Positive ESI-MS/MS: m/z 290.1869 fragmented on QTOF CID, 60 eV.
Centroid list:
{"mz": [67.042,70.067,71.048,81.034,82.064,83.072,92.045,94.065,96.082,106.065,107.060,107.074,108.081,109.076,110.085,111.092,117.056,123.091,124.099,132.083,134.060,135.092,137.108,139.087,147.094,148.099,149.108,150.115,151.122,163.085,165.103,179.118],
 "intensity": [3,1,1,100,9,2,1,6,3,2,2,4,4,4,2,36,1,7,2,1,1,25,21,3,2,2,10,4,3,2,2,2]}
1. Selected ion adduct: [M+H]+
2. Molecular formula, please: C16H23N3O2
3. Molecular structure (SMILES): Cc1nn(C)c(C)c1C1OCCC1CNCc1ccco1
